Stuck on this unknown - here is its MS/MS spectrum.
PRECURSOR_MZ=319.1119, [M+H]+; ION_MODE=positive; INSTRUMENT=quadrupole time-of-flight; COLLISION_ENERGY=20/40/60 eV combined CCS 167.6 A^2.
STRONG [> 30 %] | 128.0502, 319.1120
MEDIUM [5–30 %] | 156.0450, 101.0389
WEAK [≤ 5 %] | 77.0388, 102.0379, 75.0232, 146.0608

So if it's [M+H]+, the molecule itself is 319.1119 - 1.0073 = 318.1046 Da.
Of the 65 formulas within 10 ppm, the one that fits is C16H18N2O3S (+2.5 ppm, RDBE 9).
Identify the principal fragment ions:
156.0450 C10H6NO+, loss of C6H13NO2S
128.0502 C9H6N+, loss of C7H13NO3S
These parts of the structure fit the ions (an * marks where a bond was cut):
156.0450 *C(=O)c1ccc2ccccc2n1
128.0502 *c1ccc2ccccc2n1
Candidate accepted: CC1C(C)S(=O)(=O)CCN1C(=O)c1ccc2ccccc2n1, C16H18N2O3S.
